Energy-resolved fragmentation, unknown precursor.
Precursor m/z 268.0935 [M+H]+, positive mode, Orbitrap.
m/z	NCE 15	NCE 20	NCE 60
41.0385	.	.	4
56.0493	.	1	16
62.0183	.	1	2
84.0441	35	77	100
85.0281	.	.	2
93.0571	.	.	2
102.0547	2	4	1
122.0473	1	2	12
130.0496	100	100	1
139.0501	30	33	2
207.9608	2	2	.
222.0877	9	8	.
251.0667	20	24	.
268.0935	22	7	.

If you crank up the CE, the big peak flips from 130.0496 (C5H8NO3+) to 84.0441 (C4H6NO+).
Fragment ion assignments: 251.0667 C11H11N2O5+, 139.0501 C6H7N2O2+, 130.0496 C5H8NO3+, 122.0473 C6H6N2O+, 84.0441 C4H6NO+, 56.0493 C3H6N+
Which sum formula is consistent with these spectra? C11H13N3O5
Chemical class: Amino acids, peptides, and analogues
Deduced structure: NC(CCC(=O)Nc1ccc([N+](=O)[O-])cc1)C(=O)O
